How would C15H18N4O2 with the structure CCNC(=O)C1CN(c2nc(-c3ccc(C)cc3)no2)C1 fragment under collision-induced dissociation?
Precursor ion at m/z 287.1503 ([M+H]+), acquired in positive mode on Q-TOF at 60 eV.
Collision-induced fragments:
# m/e  RelativeIntensity  Annotation
72.045  3  C3H6NO+
77.041  7  C6H5+
79.055  3  C6H7+
91.055  100  C7H7+
99.055  2  C4H7N2O+
100.077  3  C5H10NO+
104.050  5
116.051  3
117.057  4
131.061  10  C8H7N2+
133.077  3  C8H9N2+
145.077  4
146.080  2
159.056  7  C9H7N2O+
Ion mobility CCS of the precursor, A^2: 174.3
